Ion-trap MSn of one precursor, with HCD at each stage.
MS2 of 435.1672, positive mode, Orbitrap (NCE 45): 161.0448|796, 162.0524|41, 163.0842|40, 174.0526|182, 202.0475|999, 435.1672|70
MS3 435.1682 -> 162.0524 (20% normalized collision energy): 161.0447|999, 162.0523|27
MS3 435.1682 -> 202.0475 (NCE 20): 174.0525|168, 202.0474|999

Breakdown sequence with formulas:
C18H28N4NaO5S+ -(C11H19N3O3S)-> C7H9NNaO2+
C18H28N4NaO5S+ -(C9H19N3O2S)-> C9H9NNaO3+
- Fragmented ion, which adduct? [M+Na]+
- What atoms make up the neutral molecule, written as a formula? C18H28N4O5S
- Structure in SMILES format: Cc1cc(=O)c(OCC(=O)N2CCCN(S(=O)(=O)N3CCCC3)CC2)cn1C
